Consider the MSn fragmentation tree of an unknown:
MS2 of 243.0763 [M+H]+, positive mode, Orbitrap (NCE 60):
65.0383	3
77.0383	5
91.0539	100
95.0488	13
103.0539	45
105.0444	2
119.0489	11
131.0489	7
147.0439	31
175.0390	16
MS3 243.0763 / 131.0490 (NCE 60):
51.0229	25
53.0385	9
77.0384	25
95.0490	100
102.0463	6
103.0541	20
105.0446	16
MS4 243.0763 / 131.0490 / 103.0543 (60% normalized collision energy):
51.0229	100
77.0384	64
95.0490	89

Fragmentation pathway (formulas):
C13H11N2O3+, minus C4H4N2O2 gives C9H7O+, minus CO gives C8H7+
Formula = C13H10N2O3
Smiles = O=C(O)c1oc2ccccc2c1Cn1cccn1
